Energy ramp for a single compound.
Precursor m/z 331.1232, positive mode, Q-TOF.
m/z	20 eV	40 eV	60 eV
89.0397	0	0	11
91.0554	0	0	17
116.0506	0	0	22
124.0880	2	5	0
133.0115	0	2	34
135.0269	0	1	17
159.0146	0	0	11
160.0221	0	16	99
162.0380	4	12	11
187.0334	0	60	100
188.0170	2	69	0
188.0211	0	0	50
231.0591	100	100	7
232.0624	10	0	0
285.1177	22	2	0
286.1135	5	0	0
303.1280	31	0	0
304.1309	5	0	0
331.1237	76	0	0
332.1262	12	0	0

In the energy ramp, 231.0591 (C12H11N2OS+) starts as the base peak and 187.0334 (C10H7N2S+) ends as it.
What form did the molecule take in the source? [M+H]+
Which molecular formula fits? C16H18N4O2S
Can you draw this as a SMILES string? C1(=O)CN(CCNC(=O)c2nc(-c3ccccc3)cs2)CCN1
Exam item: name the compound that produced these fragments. N-[2-(3-oxopiperazin-1-yl)ethyl]-4-phenyl-1,3-thiazole-2-carboxamide
